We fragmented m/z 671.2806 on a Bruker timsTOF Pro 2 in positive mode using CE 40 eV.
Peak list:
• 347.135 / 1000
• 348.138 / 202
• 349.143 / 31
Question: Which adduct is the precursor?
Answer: [2M+Na]+
Question: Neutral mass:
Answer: 324.1449
Question: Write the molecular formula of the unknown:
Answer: C17H19F3N2O
